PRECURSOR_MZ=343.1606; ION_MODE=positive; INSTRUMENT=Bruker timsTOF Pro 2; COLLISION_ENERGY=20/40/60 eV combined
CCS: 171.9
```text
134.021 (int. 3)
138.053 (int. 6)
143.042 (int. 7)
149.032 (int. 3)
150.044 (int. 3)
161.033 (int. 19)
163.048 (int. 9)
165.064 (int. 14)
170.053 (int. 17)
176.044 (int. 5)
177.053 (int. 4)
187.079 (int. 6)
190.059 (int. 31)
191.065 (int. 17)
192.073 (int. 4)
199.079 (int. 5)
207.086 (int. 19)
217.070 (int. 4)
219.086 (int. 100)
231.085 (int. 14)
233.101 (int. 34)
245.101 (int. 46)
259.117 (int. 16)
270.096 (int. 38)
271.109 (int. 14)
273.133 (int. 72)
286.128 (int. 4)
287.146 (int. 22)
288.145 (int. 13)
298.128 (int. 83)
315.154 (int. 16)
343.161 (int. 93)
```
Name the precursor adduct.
[M+H]+
Which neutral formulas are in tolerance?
C15H20F6N2 (+0.7 ppm), C13H17F3N8 (+1.5 ppm), C12H27FN4O2S2 (-7.7 ppm), C18H25F2O2P (-7.9 ppm); 54 CHNOPSFCl formulas within 10 ppm
Best-fit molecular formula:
C13H17F3N8
Major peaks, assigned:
273.133 C12H16F3N4+; 245.101 C10H12F3N4+; 233.101 C9H12F3N4+; 219.086 C8H10F3N4+; 207.086 C7H10F3N4+; 190.059 C7H7F3N3+; 170.053 C7H6F2N3+; 161.033 C6H4F3N2+
Which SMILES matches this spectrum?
CN(C)c1cc(C(F)(F)F)nc(N2CCCC(c3nnn[nH]3)C2)n1
